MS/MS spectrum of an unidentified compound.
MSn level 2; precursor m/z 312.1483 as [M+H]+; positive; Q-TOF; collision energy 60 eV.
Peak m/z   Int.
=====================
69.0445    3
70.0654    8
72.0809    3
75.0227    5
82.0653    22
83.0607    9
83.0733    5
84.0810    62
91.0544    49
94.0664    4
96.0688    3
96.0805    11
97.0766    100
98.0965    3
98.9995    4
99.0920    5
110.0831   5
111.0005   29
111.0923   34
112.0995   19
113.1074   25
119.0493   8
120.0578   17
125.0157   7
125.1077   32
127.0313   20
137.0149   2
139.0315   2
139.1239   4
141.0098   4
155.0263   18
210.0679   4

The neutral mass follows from [M+H]+ as 312.1483 - 1.0073 = 311.1410 Da.
The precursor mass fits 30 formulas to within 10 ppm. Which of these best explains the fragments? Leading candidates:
C15H22ClN3O2 +3.1 ppm, 100%
C14H22N3O3P +3.7 ppm, 100%
C13H18FN5O3 +5.3 ppm, 100%
C18H18FN3O -7.6 ppm, 100%
Explained-intensity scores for C15H22ClN3O2 and C14H22N3O3P are indistinguishable; the molecular formula is C15H22ClN3O2 (+3.1 ppm, RDBE 6).
Can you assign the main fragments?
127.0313 C7H8Cl+, loss of C8H15N3O2
125.1077 C7H13N2+, loss of C8H10ClNO2
113.1074 C6H13N2+, loss of C9H10ClNO2
111.0923 C6H11N2+, loss of C9H12ClNO2
111.0005 C6H4Cl+, loss of C9H19N3O2
97.0766 C5H9N2+, loss of C10H14ClNO2
91.0544 C7H7+, loss of C8H16ClN3O2
84.0810 C5H10N+, loss of C10H13ClN2O2
82.0653 C5H8N+, loss of C10H15ClN2O2
Product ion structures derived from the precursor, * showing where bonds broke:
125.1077 *CN1CCN(C(*)C)CC1
111.0005 *c1ccc(Cl)cc1
97.0766 *CN1CCN(*)CC1
Output: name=2-{4-[2-(4-chlorophenoxy)ethyl]piperazin-1-yl}propanamide; formula=C15H22ClN3O2; smiles=CC(C(N)=O)N1CCN(CCOc2ccc(Cl)cc2)CC1
Isomers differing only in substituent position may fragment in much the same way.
